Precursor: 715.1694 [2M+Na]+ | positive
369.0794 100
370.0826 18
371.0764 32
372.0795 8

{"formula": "C15H17ClF2N2O3", "precursor_ion": "C30H34Cl2F4N4NaO6+", "instrument": "Bruker timsTOF Pro 2", "collision_energy": "20 eV", "ccs": "247.9"}
